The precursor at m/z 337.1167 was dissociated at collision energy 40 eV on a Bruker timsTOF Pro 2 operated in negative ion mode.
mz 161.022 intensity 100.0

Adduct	[M-H]-
Neutral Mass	338.1242
Candidate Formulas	C17H17F3N2O2 (-0.7 ppm), C14H21ClF6 (+1.1 ppm), C10H22F4N4S2 (+5.2 ppm); 69 CHNOPSFCl formulas within 10 ppm
Formula	C17H17F3N2O2
Fragments	161.022 C7H4F3O-
Smiles	CC(Oc1ccccc1C(F)(F)F)C(=O)NC(C)c1ccncc1
